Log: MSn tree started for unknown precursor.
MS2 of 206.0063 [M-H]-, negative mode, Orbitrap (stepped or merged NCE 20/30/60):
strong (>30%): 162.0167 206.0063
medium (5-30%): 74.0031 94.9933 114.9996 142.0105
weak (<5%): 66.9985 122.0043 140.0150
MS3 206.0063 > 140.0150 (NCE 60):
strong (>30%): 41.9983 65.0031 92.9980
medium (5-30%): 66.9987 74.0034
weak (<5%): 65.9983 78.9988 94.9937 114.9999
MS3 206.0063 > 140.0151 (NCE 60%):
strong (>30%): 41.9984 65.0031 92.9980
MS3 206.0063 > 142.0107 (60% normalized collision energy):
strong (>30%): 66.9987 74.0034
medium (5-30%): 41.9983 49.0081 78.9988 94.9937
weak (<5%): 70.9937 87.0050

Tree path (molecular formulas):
C7H3F3NO3- -(CF2O)-> C6H3FNO2-
C7H3F3NO3- -(CF2O)-> C6H3FNO2-
C7H3F3NO3- -(CHFO2)-> C6H2F2NO-
Question: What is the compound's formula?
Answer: C7H4F3NO3
Question: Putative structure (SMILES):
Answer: c1(C(=O)O)cc(C(F)(F)F)c[nH]c1=O
